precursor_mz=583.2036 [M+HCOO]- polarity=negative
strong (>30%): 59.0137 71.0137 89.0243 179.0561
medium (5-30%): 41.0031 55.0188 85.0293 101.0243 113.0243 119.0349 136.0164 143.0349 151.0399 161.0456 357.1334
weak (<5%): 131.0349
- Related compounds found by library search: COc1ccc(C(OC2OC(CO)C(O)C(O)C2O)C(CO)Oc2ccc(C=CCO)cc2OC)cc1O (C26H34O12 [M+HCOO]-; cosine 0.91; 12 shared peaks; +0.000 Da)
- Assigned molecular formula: C26H34O12
- Calculated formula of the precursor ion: C27H35O14-
- Assigned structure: COc1cc(C2OCC(C(OC3OC(CO)C(O)C(O)C3O)c3ccc(O)c(OC)c3)C2CO)ccc1O
- Molecule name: Tanegoside (Not validated)
- Which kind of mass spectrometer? Orbitrap ID-X, MSn scans merged into one pseudo-MS2
- CE: stepped or merged NCE 15/20/40/60
